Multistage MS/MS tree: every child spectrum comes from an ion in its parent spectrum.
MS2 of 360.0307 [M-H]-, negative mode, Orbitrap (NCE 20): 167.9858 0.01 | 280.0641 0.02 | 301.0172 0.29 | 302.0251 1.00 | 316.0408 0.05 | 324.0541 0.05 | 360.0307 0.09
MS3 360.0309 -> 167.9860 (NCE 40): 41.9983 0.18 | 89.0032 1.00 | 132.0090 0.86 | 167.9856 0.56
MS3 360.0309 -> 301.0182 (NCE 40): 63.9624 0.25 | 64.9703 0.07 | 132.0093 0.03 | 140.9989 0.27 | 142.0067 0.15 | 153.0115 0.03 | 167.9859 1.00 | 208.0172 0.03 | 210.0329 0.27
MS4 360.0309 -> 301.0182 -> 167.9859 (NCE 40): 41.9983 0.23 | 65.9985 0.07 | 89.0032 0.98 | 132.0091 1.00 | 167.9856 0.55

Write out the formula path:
C14H15ClNO6S- -(C7H12O4S)-> C7H3ClNO2-
C14H15ClNO6S- -(C2H3O2)-> C12H12ClNO4S- -(C5H9O2S)-> C7H3ClNO2-
{"formula": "C14H16ClNO6S", "smiles": "O=C(O)COc1ccc(NC(=O)CC2CCS(=O)(=O)C2)cc1Cl"}
